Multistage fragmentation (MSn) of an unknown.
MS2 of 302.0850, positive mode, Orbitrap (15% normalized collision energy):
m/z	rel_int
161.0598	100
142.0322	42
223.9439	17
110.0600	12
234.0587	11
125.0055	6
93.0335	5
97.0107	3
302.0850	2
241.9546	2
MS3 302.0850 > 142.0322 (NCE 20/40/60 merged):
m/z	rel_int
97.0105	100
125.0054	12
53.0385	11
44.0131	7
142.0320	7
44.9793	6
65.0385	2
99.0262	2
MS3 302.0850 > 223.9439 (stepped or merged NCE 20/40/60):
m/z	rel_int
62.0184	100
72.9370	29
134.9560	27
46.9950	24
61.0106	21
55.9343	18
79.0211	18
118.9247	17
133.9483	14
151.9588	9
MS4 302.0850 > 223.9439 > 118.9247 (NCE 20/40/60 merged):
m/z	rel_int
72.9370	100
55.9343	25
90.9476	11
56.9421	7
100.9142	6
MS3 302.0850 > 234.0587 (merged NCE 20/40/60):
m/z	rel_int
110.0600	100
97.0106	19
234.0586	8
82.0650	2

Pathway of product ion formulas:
C16H16NO3S+ -(C10H8O2)-> C6H8NOS+
C16H16NO3S+ -(C4H4O)-> C12H12NO2S+
{"adduct": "[M+H]+", "formula": "C16H15NO3S", "smiles": "C(=O)(Cc1ccsc1)NCC(c1ccco1)c1ccco1"}
